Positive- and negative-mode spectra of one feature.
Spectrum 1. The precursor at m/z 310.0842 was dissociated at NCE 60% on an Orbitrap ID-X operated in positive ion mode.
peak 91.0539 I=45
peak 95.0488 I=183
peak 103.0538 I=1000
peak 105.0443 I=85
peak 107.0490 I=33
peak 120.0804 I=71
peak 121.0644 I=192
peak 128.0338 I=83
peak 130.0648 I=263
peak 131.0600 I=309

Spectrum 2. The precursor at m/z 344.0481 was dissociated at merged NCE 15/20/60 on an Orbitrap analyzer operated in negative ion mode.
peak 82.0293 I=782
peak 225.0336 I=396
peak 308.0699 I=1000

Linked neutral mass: 309.0769 from 310.0842 as [M+H]+, 309.0787 from 344.0481 as [M+Cl]-
Question: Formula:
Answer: C13H15N3O4S
Question: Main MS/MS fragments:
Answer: from the [M+Cl]- precursor, 308.0699 C13H14N3O4S-; 225.0336 C9H9N2O3S-; 82.0293 C4H4NO-
Question: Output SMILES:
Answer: C(=O)(NCCc1ccc(S(N)(=O)=O)cc1)c1cc(C)on1
